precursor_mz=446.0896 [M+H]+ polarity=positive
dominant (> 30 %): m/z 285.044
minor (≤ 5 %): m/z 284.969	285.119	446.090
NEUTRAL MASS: 445.0820
CANDIDATE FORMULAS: C16H20ClN5O6S (+0.1 ppm), C16H26Cl2NO7P (-0.2 ppm), C20H14F3N5O2S (+0.7 ppm), C18H17ClN7O3P (+0.9 ppm); 149 CHNOPSFCl formulas within 5 ppm
FORMULA: C20H14F3N5O2S
FRAGMENTS: 285.044 C13H9N4O2S+
SMILES: O=C(CSc1nc2[nH]ncc2c(=O)n1-c1ccccc1)Nc1cccc(C(F)(F)F)c1
INSTRUMENT: Orbitrap ID-X
COLLISION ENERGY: NCE 15
